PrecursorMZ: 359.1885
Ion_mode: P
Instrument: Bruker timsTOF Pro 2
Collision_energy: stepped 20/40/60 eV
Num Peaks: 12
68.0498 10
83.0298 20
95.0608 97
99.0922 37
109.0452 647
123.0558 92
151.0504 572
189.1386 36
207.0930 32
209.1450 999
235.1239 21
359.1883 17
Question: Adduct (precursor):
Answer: [M+H]+
Question: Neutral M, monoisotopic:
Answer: 358.1805
Question: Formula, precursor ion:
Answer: C19H24FN4O2+
Question: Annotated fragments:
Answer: 209.1450 C12H18FN2+; 207.0930 C11H12FN2O+; 189.1386 C12H17N2+; 151.0504 C7H7N2O2+; 123.0558 C6H7N2O+; 109.0452 C7H6F+; 99.0922 C5H11N2+; 95.0608 C5H7N2+
Question: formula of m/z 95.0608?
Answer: C5H7N2+
Question: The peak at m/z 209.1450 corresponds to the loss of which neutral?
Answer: C7H6N2O2
Question: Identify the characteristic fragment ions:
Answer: 109.0452 = fluorobenzyl
Question: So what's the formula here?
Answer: C19H23FN4O2
Question: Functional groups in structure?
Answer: tertiary amine; urea; benzene ring; pyridine; aryl fluoride
Question: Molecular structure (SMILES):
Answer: c1(NC(=O)N2CCCN(Cc3ccc(F)cc3)CC2)cccn(C)c1=O
